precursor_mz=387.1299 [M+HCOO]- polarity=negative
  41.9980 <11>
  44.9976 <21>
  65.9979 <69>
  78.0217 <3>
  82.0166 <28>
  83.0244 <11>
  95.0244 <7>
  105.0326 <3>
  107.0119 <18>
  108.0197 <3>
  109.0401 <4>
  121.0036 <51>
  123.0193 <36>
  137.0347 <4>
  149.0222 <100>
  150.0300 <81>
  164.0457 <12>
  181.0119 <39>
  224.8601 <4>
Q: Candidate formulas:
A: C14H22ClF3N2O2 (-1.4 ppm), C17H18N4O4 (-3.2 ppm), C17H23FO4S (+4.6 ppm); 32 CHNOPSFCl formulas within 5 ppm
Q: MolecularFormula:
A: C17H18N4O4
Q: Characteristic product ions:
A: 41.9980 = cyanate
Q: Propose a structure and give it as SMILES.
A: n1cn(CC(=O)NCc2ccc(OCC)cc2)c(=O)c2c(C)noc12
Q: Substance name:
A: N-[(4-ETHOXYPHENYL)METHYL]-2-{3-METHYL-4-OXO-4H,5H-[1,2]OXAZOLO[5,4-D]PYRIMIDIN-5-YL}ACETAMIDE
Q: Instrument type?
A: Orbitrap ID-X
Q: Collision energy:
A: NCE 60%
